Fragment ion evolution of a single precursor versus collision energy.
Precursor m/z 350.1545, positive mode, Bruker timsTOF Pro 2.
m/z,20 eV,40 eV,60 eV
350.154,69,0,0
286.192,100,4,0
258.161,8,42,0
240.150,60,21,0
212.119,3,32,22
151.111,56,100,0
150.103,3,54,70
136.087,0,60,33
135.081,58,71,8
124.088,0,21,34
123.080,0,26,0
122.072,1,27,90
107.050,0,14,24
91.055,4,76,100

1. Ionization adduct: [M+H]+
2. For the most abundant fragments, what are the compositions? 150.103 C8H12N3+, 136.087 C7H10N3+, 135.081 C9H11O+, 124.088 C6H10N3+, 123.080 C8H11O+, 122.072 C6H8N3+, 107.050 C7H7O+, 91.055 C7H7+
3. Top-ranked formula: C17H23N3O3S
4. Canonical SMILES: C1CCC1c1nnc(CS(=O)(=O)Cc2ccccc2OCC)n1C
